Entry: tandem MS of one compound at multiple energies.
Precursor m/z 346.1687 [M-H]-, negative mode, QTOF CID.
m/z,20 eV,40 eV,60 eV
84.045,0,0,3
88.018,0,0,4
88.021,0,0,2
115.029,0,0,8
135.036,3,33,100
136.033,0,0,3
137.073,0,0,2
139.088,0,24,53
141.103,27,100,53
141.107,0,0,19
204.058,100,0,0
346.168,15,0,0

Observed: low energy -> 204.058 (C10H7FN3O-) base peak; high energy -> 135.036 (C7H4FN2-) base peak.
Q: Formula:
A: C17H22FN5O2
Q: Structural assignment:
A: CC(=O)NC1CCCN(C(=O)NCCNc2cccc(F)c2C#N)C1
